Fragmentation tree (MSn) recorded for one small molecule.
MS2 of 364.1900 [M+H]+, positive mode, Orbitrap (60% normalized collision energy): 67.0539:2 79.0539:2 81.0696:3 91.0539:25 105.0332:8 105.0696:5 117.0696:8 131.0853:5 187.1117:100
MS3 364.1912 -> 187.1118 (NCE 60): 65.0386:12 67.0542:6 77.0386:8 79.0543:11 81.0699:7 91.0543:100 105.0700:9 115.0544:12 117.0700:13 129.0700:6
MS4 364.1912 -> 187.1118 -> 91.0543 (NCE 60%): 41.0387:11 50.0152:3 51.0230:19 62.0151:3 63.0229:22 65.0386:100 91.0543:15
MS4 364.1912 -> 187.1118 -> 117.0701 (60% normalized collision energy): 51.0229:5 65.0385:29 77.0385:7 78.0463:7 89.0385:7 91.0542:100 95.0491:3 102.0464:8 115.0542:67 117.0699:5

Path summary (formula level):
C23H26NO3+ -(C10H11NO2)-> C13H15O+ -(C6H8O)-> C7H7+
C23H26NO3+ -(C10H11NO2)-> C13H15O+ -(C4H6O)-> C9H9+
{"formula": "C23H25NO3", "smiles": "Cc1ccc2c(c1)C(O)(CC(=O)c1ccc(C3CCCCC3)cc1)C(=O)N2"}
